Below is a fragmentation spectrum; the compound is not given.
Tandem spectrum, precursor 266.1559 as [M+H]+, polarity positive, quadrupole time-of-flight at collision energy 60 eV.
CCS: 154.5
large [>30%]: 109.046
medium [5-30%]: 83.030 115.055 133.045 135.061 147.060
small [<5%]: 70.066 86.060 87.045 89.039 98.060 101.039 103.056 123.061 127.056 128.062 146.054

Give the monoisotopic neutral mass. 265.1478. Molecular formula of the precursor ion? C15H21FNO2+. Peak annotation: 135.061 C9H8F+, 133.045 C9H6F+, 109.046 C7H6F+. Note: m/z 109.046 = C7H6F+. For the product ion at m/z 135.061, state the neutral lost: C6H13NO2. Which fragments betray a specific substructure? 109.046 = fluorobenzyl, 70.066 = pyrrolinium (proline/pyrrolidine immonium). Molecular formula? C15H20FNO2. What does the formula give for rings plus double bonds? 6. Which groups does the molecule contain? carboxylic acid; tertiary amine; benzene ring; pyrrolidine; aryl fluoride. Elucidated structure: O=C(O)CCCN1CCCC1Cc1cccc(F)c1.
